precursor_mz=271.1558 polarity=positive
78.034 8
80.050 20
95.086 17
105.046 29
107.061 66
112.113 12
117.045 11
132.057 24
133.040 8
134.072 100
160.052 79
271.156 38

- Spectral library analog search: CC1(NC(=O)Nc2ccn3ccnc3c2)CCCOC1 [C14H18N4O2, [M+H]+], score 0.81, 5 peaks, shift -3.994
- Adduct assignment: [M+H]+
- Molecule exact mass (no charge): 270.1481
- Possible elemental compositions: C15H18N4O (+1.7 ppm), C15H26S2 (+3.4 ppm), C14H23ClN2O (-5.1 ppm), C10H18F4N4 (+6.5 ppm), C14H22O5 (+6.7 ppm); 16 CHNOPSFCl formulas within 10 ppm
- Provide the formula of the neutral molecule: C15H18N4O
- Key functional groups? urea; pyridine; pyrazole
- What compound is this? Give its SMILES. CC1CC1C1CC1NC(=O)Nc1cnn2ccccc12
- MS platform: Bruker timsTOF Pro 2
- CE: 20/40/60 eV combined
- CCS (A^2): 168.3
